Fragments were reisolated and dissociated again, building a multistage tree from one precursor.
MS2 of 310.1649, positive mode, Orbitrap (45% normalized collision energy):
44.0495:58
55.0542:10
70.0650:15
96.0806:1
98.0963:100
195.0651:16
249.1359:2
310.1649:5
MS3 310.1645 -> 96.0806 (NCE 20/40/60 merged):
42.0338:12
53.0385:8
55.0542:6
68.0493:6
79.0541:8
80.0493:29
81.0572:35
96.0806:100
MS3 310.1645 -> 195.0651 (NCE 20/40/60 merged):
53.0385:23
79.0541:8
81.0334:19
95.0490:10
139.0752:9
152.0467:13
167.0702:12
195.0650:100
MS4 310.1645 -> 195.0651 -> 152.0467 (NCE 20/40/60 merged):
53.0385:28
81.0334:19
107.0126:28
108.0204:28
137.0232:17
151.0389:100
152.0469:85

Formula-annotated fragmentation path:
C16H24NO5+ -(C10H14O5)-> C6H10N+
C16H24NO5+ -(C6H13NO)-> C10H11O4+ -(C2H3O)-> C8H8O3+
PRECURSOR_TYPE: [M+H]+. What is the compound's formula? C16H23NO5. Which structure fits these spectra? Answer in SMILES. COc1cc(C(=O)OC2CCN(C)CC2)cc(OC)c1OC. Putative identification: 1-methylpiperidin-4-yl 3,4,5-trimethoxybenzoate.
